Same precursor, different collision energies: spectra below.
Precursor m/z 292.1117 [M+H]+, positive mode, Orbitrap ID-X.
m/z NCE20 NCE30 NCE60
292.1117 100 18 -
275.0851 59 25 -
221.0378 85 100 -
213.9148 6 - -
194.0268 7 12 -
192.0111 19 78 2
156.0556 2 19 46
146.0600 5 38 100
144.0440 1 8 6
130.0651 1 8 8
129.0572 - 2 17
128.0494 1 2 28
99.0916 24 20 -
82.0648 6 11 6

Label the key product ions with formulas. 275.0851 C14H15N2O2S+; 221.0378 C10H9N2O2S+; 194.0268 C9H8NO2S+; 192.0111 C9H6NO2S+; 129.0572 C9H7N+; 128.0494 C9H6N+; 99.0916 C5H11N2+; 82.0648 C5H8N+. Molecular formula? C14H17N3O2S. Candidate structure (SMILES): NC1CCN(S(=O)(=O)c2cccc3cnccc23)CC1.
